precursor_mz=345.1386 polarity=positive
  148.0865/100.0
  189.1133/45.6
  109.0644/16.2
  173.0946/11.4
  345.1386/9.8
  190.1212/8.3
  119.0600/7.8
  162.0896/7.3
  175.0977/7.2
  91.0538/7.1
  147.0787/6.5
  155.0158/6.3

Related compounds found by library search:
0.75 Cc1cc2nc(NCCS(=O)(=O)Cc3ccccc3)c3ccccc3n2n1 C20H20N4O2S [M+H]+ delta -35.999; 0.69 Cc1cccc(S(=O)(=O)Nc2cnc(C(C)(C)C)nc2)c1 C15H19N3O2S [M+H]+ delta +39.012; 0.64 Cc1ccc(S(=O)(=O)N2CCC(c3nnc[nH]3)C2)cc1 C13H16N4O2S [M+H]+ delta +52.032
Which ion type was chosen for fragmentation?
[M+H]+
Monoisotopic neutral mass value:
344.1307
Which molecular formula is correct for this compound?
C17H20N4O2S
Fragmentation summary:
189.1133 C10H13N4+, 173.0946 C10H11N3+, 148.0865 C8H10N3+
Contained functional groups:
sulfonamide, benzene ring, pyrazole, pyrimidine
Structure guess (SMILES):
Cc1cccc(S(=O)(=O)NCCCc2cnc3cc(C)nn3c2)c1
Which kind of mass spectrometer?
Orbitrap ID-X
Energy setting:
NCE 45%
